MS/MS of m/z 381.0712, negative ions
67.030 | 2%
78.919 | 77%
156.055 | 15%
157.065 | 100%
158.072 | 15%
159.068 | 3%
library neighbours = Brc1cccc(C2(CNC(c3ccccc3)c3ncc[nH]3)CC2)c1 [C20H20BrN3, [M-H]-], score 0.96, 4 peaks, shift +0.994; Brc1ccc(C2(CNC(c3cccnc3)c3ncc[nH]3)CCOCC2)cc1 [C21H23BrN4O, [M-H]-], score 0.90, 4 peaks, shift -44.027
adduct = [M-H]-
formula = C19H19BrN4
rdbe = 12
name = {[1-(3-bromophenyl)cyclopropyl]methyl}[(1H-imidazol-2-yl)(pyridin-3-yl)methyl]amine
smiles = c1cc(Br)cc(C2(CNC(c3cccnc3)c3ncc[nH]3)CC2)c1
instrument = Bruker timsTOF Pro 2
collision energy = 60 eV
ccs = 187.9
